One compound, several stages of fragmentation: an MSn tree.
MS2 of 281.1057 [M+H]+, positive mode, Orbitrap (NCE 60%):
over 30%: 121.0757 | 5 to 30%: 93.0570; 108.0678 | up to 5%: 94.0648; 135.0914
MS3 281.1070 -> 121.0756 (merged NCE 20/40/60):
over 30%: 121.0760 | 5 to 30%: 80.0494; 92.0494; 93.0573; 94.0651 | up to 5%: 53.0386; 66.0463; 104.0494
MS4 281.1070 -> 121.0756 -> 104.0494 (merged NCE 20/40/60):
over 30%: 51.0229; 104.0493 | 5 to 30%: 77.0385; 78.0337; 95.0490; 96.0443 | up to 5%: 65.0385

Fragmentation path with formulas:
C12H17N4O2S+ -(C5H8N2O2S)-> C7H9N2+ -(H3N)-> C7H6N+
FORMULA: C12H16N4O2S
SMILES: CCN(c1cccnc1C)S(=O)(=O)c1ccnn1C
